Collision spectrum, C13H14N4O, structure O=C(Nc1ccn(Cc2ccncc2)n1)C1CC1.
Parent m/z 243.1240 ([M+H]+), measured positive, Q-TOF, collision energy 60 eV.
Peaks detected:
65.0385 13
67.0414 21
77.0395 3
80.0495 15
82.0651 100
83.0486 9
84.0452 3
92.0497 36
93.0573 27
96.0554 5
104.0491 4
105.0464 2
106.0388 3
131.0615 7
CCS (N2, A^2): 156.9
